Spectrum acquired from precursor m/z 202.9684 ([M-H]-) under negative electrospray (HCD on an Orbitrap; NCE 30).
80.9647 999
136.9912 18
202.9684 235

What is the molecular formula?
C3H8O6S2
SMILES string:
O=S(=O)(O)CCCS(=O)(=O)O
So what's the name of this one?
Eprodisate
